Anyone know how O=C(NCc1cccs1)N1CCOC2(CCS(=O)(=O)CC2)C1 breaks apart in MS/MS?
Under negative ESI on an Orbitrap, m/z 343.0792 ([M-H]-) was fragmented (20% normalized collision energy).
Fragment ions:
(63.962 m/z, 53)
(64.970 m/z, 22)
(83.050 m/z, 46)
(138.092 m/z, 29)
(147.012 m/z, 487)
(199.055 m/z, 60)
(204.070 m/z, 999)
(343.080 m/z, 182)
